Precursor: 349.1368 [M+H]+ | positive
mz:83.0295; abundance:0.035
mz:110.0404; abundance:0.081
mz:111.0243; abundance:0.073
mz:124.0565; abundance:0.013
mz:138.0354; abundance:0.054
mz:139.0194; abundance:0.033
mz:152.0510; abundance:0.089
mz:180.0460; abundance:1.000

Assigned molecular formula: C18H18F2N2O3
Assign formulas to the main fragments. 180.0460 C9H7FNO2+, 152.0510 C8H7FNO+, 110.0404 C6H5FN+
Propose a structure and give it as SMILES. CC(=O)Nc1ccc(F)c(C(=O)Nc2cc(F)ccc2OC(C)C)c1
Which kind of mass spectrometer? Bruker timsTOF Pro 2
Which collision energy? 40 eV
Collision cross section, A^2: 179.2
